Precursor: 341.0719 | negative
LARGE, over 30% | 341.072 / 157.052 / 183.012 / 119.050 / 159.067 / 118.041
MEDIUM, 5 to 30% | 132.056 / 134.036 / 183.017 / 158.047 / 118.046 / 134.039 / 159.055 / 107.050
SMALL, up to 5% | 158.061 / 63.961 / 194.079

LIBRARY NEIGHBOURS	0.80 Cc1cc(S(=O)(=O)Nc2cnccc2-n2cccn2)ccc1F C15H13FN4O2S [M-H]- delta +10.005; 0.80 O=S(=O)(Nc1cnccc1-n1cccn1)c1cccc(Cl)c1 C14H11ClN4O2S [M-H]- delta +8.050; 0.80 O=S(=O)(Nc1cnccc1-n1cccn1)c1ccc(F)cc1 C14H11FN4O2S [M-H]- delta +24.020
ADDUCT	[M-H]-
NEUTRAL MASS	342.0787
FORMULA	C16H14N4O3S
SMILES	O=S(=O)(Nc1cccnc1-n1cccn1)c1ccc2c(c1)CCO2
INSTRUMENT	Bruker timsTOF Pro 2
COLLISION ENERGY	40 eV
CCS	176.8
